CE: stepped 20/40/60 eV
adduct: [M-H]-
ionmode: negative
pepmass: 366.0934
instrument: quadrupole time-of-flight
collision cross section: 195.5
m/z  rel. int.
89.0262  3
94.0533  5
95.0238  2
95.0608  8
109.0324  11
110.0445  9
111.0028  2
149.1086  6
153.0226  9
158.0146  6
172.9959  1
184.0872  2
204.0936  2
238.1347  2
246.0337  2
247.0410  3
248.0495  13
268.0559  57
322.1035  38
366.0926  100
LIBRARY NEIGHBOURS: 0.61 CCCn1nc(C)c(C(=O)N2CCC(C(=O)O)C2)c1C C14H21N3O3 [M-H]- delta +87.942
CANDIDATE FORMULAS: C16H18FN3O4S (+1.3 ppm), C13H19F2N3O5S (-1.8 ppm), C8H17ClF3N7O4 (+6.6 ppm), C20H10FN7 (+6.8 ppm), C10H23ClFN3O6S (+7.3 ppm); 114 CHNOPSFCl formulas within 10 ppm
FORMULA: C16H18FN3O4S
NEUTRAL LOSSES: CO2 (carbon dioxide) to 322.1035
SMILES: CCc1nc(S(=O)(=O)Nc2ccc(C(=O)O)cc2F)cn1CC1CC1
